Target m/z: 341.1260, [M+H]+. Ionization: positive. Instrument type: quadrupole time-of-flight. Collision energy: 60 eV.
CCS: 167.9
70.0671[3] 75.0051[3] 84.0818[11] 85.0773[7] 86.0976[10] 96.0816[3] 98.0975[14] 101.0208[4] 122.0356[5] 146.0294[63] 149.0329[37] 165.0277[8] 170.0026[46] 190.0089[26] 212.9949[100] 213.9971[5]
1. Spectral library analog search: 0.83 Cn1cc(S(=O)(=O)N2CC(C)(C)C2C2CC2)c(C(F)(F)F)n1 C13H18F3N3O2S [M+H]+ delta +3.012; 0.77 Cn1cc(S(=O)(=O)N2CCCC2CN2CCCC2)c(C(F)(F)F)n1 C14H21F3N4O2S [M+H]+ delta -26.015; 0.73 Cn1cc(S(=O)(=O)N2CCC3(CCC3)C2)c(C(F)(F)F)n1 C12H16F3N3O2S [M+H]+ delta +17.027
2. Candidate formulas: C14H17FN4O5 (+1.3 ppm), C12H19F3N4O2S (+1.9 ppm), C12H22F2N4OS2 (-4.7 ppm), C12H25ClN4OS2 (+8.5 ppm), C17H19ClF2N2O (+9.8 ppm); 72 CHNOPSFCl formulas within 10 ppm
3. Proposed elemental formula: C12H19F3N4O2S
4. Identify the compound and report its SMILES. CN1CCN(S(=O)(=O)c2cn(C)nc2C(F)(F)F)C(C)(C)C1
